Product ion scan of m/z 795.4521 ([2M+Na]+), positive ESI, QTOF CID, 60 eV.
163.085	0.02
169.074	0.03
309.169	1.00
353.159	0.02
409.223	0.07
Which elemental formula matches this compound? C21H30N4O3
Any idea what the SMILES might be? CN(Cc1ccc(C#N)cc1)C(=O)NCC1CCCCN1C(=O)OC(C)(C)C
Common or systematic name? tert-butyl 2-[({[(4-cyanophenyl)methyl](methyl)carbamoyl}amino)methyl]piperidine-1-carboxylate
